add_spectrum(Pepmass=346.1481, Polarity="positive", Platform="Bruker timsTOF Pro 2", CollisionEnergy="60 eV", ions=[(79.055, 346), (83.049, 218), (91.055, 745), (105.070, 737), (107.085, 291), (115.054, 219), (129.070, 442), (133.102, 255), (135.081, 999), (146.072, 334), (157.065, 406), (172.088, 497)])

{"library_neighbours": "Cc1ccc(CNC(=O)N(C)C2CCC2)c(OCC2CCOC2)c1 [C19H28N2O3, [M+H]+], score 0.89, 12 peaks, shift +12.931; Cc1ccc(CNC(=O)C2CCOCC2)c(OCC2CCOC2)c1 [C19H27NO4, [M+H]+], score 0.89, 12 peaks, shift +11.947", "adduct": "[M+H]+", "formula": "C19H23NO3S", "fragments": "172.088 C12H12O+; 157.065 C11H9O+; 146.072 C10H10O+; 135.081 C9H11O+; 129.070 C10H9+; 105.070 C8H9+; 91.055 C7H7+; 79.055 C6H7+", "diagnostic_ions": "91.055 = benzyl/tropylium", "groups": "amide; benzene ring; thiophene", "smiles": "Cc1ccc(CNC(=O)Cc2cccs2)c(OCC2CCOC2)c1", "name": "N-({4-methyl-2-[(oxolan-3-yl)methoxy]phenyl}methyl)-2-(thiophen-2-yl)acetamide"}
